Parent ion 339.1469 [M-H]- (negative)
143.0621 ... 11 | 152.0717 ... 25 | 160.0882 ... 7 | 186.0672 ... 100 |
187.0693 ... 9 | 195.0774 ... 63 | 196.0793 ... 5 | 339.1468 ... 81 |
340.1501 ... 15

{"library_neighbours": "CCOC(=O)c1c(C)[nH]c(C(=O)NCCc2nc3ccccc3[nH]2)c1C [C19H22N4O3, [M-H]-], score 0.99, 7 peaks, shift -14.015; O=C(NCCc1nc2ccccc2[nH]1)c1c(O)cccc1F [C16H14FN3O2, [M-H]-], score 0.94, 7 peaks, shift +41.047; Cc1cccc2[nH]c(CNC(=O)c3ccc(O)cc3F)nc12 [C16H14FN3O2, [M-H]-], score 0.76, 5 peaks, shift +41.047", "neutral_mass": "340.1535", "candidate_formulas": "C15H29FO3S2 (-0.1 ppm), C13H23F3N4OS (-0.9 ppm), C18H20N4O3 (+1.9 ppm), C9H25N8O2PS (-5.0 ppm), C23H20N2O (-10.0 ppm); 50 CHNOPSFCl formulas within 10 ppm", "formula": "C18H20N4O3", "fragments": "195.0774 C9H11N2O3-, 186.0672 C10H8N3O-, 160.0882 C9H10N3-, 152.0717 C8H10NO2-, 143.0621 C9H7N2-", "name": "methyl 5-{[2-(1H-1,3-benzodiazol-2-yl)ethyl]carbamoyl}-2,4-dimethyl-1H-pyrrole-3-carboxylate", "smiles": "COC(=O)c1c(C)[nH]c(C(=O)NCCc2nc3ccccc3[nH]2)c1C", "instrument": "Bruker timsTOF Pro 2", "collision_energy": "20 eV", "ccs": "183.8"}
